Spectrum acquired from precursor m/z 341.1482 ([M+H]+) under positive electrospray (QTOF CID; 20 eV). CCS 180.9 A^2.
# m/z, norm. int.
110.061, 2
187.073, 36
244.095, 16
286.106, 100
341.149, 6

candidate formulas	C12H22F6N2S (+0.4 ppm), C13H25ClN2O6 (+2.4 ppm), C17H19F3N2O2 (+3.1 ppm), C16H30Cl2OS (+4.4 ppm); 61 CHNOPSFCl formulas within 10 ppm
formula	C17H19F3N2O2
fragments	286.106 C14H15F3NO2+; 244.095 C12H13F3NO+; 187.073 C10H10F3+
smiles	C#CCNC(=O)CCNC(=O)C(C)(C)c1cccc(C(F)(F)F)c1
